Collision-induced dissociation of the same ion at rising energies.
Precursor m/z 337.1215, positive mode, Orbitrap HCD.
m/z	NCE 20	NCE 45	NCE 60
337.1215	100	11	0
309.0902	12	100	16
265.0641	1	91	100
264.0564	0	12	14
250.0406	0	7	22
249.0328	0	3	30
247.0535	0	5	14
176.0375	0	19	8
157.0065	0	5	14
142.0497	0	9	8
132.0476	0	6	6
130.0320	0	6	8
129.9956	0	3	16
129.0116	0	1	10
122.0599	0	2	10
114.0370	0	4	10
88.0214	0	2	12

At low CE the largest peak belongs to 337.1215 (C16H21N2O4S+); by high CE, 265.0641 (C12H13N2O3S+) is largest.
Adduct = [M+H]+
Fragments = 309.0902 C14H17N2O4S+, 265.0641 C12H13N2O3S+, 264.0564 C12H12N2O3S+, 247.0535 C12H11N2O2S+
Formula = C16H20N2O4S
Smiles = CCOC(=O)c1sc(=Nc2ccc(OC)cc2)n(CCO)c1C
